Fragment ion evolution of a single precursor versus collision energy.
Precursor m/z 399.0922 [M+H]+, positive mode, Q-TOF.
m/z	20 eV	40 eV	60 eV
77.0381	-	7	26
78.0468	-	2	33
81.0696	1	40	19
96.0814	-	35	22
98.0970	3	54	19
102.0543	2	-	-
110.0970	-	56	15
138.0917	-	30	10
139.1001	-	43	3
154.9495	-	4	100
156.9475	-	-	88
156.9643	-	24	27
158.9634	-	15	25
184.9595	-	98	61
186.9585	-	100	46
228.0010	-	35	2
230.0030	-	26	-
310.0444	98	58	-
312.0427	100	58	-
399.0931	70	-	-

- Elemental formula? C17H23BrN2O4
- Inferred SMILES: CN(CC(=O)O)C1CCCN(C(=O)COc2cccc(Br)c2)CC1
